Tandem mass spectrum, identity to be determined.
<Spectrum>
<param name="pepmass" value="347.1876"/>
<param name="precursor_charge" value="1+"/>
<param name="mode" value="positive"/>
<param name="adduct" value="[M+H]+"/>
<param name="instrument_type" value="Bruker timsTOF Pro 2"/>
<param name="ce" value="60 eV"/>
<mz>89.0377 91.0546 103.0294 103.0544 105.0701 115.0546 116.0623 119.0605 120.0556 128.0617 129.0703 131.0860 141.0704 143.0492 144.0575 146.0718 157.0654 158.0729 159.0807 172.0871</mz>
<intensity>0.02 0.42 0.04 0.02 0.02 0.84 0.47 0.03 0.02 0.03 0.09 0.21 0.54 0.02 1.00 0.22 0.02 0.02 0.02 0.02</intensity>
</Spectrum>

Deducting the [M+H]+ adduct from the precursor gives 347.1876 - 1.0073 = 346.1803 Da.
Neutral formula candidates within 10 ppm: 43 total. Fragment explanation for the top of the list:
C18H23FN4O2 -0.5 ppm, 99%
C19H27N2O2P -2.0 ppm, 93%
C21H22N4O +2.8 ppm, 99%
C18H26N4OS -7.0 ppm, 99%
Fragment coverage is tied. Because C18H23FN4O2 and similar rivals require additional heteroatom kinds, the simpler C21H22N4O is chosen (+2.8 ppm; RDBE 13).
Fragment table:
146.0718 C8H8N3+, loss of C13H15NO
144.0575 C8H6N3+, loss of C13H17NO
141.0704 C11H9+, loss of C10H14N4O
131.0860 C10H11+, loss of C11H12N4O
129.0703 C10H9+, loss of C11H14N4O
116.0623 C9H8+, loss of C12H15N4O
115.0546 C9H7+, loss of C12H16N4O
103.0294 C6H3N2+, loss of C15H20N2O
91.0546 C7H7+, loss of C14H16N4O; benzyl/tropylium
Suggested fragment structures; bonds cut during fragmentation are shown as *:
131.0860 *C1CC1c1ccccc1C
129.0703 *C1CC1c1ccccc1C
116.0623 *c1ccccc1C1CC1*
115.0546 *c1ccccc1C1CC1*
Structure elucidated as Cc1ccccc1C1CC1C(=O)N1CCN(c2ccc(C#N)cn2)CC1; its formula is C21H22N4O.
